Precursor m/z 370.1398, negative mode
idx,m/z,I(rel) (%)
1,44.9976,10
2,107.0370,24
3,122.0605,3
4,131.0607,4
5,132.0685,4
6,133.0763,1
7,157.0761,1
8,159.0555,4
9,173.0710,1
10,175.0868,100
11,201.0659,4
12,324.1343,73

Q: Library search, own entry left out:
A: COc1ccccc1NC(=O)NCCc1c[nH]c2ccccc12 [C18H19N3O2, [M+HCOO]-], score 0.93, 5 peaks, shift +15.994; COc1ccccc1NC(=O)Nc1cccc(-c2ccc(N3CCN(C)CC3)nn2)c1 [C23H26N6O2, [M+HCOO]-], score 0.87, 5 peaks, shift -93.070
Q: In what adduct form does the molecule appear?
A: [M+HCOO]-
Q: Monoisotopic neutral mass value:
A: 325.1426
Q: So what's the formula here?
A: C18H19N3O3
Q: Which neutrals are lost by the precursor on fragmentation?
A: CH2O2 (formic acid from the adduct) to 324.1343
Q: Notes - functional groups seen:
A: amide; methoxy; urea; benzene ring
Q: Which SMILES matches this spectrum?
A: COc1ccc(NC(=O)Nc2ccc3c(c2)CCN3C(C)=O)cc1
Q: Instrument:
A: Orbitrap ID-X
Q: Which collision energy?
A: merged NCE 15/20/60
